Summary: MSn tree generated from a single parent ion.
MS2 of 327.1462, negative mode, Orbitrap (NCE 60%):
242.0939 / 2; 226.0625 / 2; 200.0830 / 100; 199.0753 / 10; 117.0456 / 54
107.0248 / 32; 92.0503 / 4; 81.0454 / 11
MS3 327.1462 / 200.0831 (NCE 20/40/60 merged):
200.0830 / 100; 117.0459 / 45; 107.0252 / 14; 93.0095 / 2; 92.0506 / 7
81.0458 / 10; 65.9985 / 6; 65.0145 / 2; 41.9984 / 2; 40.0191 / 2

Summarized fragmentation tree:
C17H19N4O3-, minus C6H9NO2 gives C11H10N3O-
Q: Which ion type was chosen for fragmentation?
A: [M-H]-
Q: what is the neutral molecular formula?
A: C17H20N4O3
Q: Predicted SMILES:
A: Cc1cc(=O)nc(-c2ccc(NC(=O)CC3COCCN3)cc2)[nH]1
